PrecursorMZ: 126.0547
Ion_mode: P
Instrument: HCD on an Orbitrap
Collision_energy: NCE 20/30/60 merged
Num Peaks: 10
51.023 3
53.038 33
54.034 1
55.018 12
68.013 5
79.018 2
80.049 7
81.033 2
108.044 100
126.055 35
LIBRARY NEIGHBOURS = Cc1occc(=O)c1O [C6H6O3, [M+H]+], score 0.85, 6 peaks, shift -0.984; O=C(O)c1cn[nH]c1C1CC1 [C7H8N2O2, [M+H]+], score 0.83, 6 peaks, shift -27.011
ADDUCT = [M+H]+
FORMULA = C6H7NO2
NEUTRAL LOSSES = H2O (water) to 108.044
NP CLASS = Alkaloids / Nicotinic acid alkaloids
SMILES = OCc1ccc(O)cn1
NAME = 6-(hydroxymethyl)pyridin-3-ol
REPORTED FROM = Codonopsis pilosula
